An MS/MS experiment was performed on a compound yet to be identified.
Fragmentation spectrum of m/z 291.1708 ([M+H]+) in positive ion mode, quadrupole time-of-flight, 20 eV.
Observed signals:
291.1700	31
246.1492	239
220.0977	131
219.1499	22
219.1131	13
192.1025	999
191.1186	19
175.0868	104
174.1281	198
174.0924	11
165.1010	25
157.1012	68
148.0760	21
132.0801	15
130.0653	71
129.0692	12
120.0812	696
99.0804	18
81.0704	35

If [M+H]+ is correct, the neutral compound is 291.1708 - 1.0073 = 290.1635 Da.
Candidates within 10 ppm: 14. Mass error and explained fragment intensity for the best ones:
C9H22N8OS -0.7 ppm, 80%
C16H22N2O3 +1.7 ppm, 99%
C10H23N6O2P +5.2 ppm, 92%
C9H19FN8O2 +7.0 ppm, 91%
Best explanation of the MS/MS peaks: C16H22N2O3 (+1.7 ppm, RDBE 7).
Top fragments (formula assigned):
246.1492 C15H20NO2+, loss of formamide (or NH3 + CO) (CH3NO)
220.0977 C12H14NO3+, loss of C4H9N
192.1025 C11H14NO2+, loss of C5H9NO
175.0868 C10H11N2O+, loss of C6H12O2
174.1281 C12H16N+, loss of C4H7NO3
130.0653 C9H8N+, loss of C7H15NO3
120.0812 C8H10N+, loss of C8H13NO3; phenylalanine immonium
81.0704 C6H9+, loss of C10H14N2O3
The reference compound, CC(OCC1CC1)C(=O)NC(Cc1ccccc1)C(N)=O, has the formula C16H22N2O3.
